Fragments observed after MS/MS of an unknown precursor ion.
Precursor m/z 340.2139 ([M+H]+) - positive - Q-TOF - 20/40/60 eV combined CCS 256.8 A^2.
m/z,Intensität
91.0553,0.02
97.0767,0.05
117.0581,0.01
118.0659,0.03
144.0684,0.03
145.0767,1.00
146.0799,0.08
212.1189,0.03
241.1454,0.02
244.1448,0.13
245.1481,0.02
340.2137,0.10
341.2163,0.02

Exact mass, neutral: 339.2059. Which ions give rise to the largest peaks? 244.1448 C14H18N3O+, 145.0767 C9H9N2+, 97.0767 C5H9N2+. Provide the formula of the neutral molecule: C19H25N5O. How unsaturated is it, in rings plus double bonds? 10. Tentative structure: C1C(OC)CC(c2nc(C)c(C)[nH]2)N1Cc1ccc2c(c1)ncn2C. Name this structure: 5-{[(2S,4R)-2-(4,5-dimethyl-1H-imidazol-2-yl)-4-methoxypyrrolidin-1-yl]methyl}-1-methyl-1H-1,3-benzodiazole.
